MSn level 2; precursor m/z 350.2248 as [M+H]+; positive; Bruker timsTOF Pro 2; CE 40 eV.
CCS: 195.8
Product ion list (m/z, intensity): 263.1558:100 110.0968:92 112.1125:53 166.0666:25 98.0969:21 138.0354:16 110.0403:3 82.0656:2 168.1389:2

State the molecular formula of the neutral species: C19H28FN3O2
What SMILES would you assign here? O=C(CCN1CCC(CN2CCOCC2)CC1)Nc1cccc(F)c1
